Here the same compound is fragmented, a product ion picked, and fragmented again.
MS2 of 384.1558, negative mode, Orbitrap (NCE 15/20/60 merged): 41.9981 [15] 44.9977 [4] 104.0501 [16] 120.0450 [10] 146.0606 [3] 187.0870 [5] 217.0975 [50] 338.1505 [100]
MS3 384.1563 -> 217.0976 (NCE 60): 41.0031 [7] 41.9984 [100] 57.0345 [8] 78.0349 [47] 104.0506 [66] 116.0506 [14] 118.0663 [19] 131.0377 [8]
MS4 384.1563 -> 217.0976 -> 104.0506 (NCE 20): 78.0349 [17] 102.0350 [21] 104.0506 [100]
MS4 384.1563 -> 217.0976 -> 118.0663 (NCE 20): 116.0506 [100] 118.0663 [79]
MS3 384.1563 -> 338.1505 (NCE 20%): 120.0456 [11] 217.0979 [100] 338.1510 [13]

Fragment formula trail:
C20H22N3O5- -(C8H9NO3)-> C12H13N2O2- -(C5H7NO2)-> C7H6N-
C20H22N3O5- -(C8H9NO3)-> C12H13N2O2- -(C4H5NO2)-> C8H8N-
C20H22N3O5- -(CH2O2)-> C19H20N3O3-
What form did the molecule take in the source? [M+HCOO]-. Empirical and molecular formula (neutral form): C19H21N3O3. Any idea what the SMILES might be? O=C(NC(Cc1cccnc1)C(=O)NC1CCOC1)c1ccccc1.
